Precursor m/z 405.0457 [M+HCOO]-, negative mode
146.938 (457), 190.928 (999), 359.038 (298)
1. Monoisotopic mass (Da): 360.0473
2. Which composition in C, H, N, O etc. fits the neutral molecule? C17H17BrN2O2
3. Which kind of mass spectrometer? Orbitrap ID-X
4. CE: 15% (normalized)
